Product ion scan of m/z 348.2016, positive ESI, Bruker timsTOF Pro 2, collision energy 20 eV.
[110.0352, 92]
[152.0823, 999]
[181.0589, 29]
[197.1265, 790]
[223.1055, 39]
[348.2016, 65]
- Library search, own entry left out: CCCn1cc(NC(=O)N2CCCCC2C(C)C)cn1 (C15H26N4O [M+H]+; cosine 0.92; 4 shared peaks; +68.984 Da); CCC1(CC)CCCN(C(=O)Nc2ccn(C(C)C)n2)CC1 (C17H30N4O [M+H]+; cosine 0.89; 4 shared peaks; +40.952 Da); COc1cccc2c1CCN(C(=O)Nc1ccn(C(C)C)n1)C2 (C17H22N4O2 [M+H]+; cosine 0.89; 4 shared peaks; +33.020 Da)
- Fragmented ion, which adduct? [M+H]+
- Molecular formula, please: C15H24F3N5O
- Annotated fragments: 223.1055 C9H14F3N2O+; 197.1265 C8H16F3N2+; 152.0823 C7H10N3O+; 110.0352 C4H4N3O+
- Notes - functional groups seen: tertiary amine; urea; pyrazole; trifluoromethyl
- What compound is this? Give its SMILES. CC1CN(CC(F)(F)F)CCN(C(=O)Nc2cnn(C(C)C)c2)C1
